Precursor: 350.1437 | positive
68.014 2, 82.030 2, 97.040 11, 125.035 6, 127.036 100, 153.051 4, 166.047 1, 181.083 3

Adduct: [M+H]+
Formula: C16H17F2N5O2
Smiles: NC(=O)Cn1cc(C(=O)NCC2(c3c(F)cccc3F)CCC2)nn1
Instrument: Bruker timsTOF Pro 2
Collision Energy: 40 eV
Ccs: 179.5
